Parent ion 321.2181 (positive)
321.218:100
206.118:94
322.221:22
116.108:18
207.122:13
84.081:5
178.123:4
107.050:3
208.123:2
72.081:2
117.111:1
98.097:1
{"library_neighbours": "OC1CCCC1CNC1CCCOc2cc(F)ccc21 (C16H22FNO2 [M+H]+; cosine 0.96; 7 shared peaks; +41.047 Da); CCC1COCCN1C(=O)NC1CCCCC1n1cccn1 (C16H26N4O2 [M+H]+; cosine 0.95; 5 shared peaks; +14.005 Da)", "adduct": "[M+H]+", "neutral_mass": "320.2100", "candidate_formulas": "C18H28N2O3 (+2.6 ppm), C16H25FN6 (-5.2 ppm), C15H32N2O3S (-7.9 ppm), C23H28O (-10.0 ppm); 15 CHNOPSFCl formulas within 10 ppm", "formula": "C18H28N2O3", "fragments": "206.118 C12H16NO2+, 178.123 C11H16NO+, 116.108 C6H14NO+, 84.081 C5H10N+", "smiles": "CC1CN(C(C)(C)CNC(=O)COc2ccccc2)CC(C)O1", "name": "N-[2-(2,6-dimethylmorpholin-4-yl)-2-methylpropyl]-2-phenoxyacetamide", "instrument": "Bruker timsTOF Pro 2", "collision_energy": "20 eV", "ccs": "182.1"}
